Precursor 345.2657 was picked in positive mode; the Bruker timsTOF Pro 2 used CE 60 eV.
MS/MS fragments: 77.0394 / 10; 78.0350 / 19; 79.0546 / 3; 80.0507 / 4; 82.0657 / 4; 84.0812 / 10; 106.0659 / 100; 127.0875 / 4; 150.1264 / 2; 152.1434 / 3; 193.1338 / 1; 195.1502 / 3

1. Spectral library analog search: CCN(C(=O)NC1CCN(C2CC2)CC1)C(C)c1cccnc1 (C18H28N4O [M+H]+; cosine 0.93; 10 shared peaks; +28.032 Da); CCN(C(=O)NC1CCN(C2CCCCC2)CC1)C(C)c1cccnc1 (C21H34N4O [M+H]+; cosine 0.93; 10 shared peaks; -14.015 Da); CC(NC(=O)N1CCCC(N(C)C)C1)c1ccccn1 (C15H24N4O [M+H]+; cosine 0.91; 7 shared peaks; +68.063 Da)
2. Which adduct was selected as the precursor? [M+H]+
3. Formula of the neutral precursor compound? C20H32N4O
4. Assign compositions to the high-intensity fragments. 127.0875 C6H11N2O+, 106.0659 C7H8N+, 84.0812 C5H10N+, 82.0657 C5H8N+, 80.0507 C5H6N+, 79.0546 C6H7+, 78.0350 C5H4N+, 77.0394 C6H5+
5. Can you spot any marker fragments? 84.0812 = tetrahydropyridinium (piperidine type)
6. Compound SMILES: CCN(C(=O)NC1CCN(C2CCCC2)CC1)C(C)c1cccnc1
